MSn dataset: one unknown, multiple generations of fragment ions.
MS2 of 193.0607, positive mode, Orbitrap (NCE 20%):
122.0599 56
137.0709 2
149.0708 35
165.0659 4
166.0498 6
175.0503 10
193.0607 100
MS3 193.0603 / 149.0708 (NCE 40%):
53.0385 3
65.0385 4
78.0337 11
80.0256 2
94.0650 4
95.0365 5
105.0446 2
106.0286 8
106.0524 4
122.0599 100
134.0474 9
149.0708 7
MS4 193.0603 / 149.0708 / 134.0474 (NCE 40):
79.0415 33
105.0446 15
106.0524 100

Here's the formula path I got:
C9H9N2O3+, minus CO2 gives C8H9N2O+, minus CH3 gives C7H6N2O+
{"adduct": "[M+H]+", "formula": "C9H8N2O3", "smiles": "c1nn2cc(OC)ccc2c1C(=O)O"}
